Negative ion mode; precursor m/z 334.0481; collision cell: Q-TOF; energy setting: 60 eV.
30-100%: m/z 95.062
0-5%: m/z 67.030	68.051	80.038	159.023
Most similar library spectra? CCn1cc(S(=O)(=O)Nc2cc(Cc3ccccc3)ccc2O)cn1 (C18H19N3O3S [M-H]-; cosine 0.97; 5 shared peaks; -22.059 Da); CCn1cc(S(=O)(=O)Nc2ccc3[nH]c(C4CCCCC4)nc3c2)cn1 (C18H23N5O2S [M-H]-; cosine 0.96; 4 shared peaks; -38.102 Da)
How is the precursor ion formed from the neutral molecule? [M-H]-
Formula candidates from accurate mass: C12H12F3N3O3S (+0.7 ppm), C9H14Cl2F3N5O (+7.8 ppm), C8H8F3N9OS (+8.7 ppm); 95 CHNOPSFCl formulas within 10 ppm
What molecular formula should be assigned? C12H12F3N3O3S
PRECURSOR_FORMULA: C12H11F3N3O3S-
Elucidated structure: CCn1cc(S(=O)(=O)Nc2cc(C(F)(F)F)ccc2O)cn1
Annotated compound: 1-ethyl-N-[2-hydroxy-5-(trifluoromethyl)phenyl]-1H-pyrazole-4-sulfonamide
